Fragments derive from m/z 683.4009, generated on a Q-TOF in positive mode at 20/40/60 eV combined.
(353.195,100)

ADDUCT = [2M+Na]+
NEUTRAL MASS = 330.2056
FORMULA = C18H26N4O2
FRAGMENTS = 353.195 C18H26N4NaO2+
